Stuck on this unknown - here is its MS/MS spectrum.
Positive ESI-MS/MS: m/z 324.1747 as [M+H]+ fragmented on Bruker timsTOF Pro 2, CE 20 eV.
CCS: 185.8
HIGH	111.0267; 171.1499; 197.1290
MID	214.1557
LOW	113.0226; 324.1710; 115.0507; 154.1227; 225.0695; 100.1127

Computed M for [M+H]+: 324.1747 - 1.0073 = 323.1674
How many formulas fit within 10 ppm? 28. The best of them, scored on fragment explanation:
C9H25N9S2 0.0 ppm, 50%
C13H26FN3O3S -1.4 ppm, 98%
C16H25N3O2S +2.1 ppm, 98%
C11H26ClN7S +4.7 ppm, 50%
C9H22FN9OS +6.9 ppm, 70%
Result: C16H25N3O2S (+2.1 ppm, RDBE 6). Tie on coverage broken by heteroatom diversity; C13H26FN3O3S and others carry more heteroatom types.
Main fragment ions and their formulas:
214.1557 C10H20N3O2+, loss of C6H6S
197.1290 C10H17N2O2+, loss of C6H9NS
171.1499 C9H19N2O+, loss of C7H7NOS
111.0267 C6H7S+, loss of C10H19N3O2
The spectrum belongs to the C16H25N3O2S compound Cc1ccc(CNC(=O)NCCC(=O)NC2CCCCC2)s1.
